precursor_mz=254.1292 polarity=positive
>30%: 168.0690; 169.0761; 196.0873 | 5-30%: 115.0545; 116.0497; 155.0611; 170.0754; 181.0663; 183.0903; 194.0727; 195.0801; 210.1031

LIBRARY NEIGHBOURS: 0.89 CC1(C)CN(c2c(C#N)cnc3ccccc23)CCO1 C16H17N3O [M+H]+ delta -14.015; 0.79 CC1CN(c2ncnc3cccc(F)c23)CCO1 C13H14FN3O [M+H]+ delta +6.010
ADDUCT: [M+H]+
FORMULA: C15H15N3O
FRAGMENTS: 196.0873 C12H10N3+, 169.0761 C11H9N2+, 168.0690 C11H8N2+
SMILES: CC1CN(c2c(C#N)cnc3ccccc23)CCO1
INSTRUMENT: Bruker timsTOF Pro 2
COLLISION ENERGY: 40 eV
CCS: 157.6
